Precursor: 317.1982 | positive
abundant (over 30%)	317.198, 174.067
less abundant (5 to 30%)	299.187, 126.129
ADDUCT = [M+H]+
FORMULA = C17H24N4O2
PRECURSOR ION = C17H25N4O2+
RDBE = 8
SMILES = Cn1ncc(C(=O)N2CCC(O)CC(C)(C)C2)c1-n1cccc1
NAME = 6,6-dimethyl-1-[1-methyl-5-(1H-pyrrol-1-yl)-1H-pyrazole-4-carbonyl]azepan-4-ol
INSTRUMENT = Bruker timsTOF Pro 2
COLLISION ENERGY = 20 eV
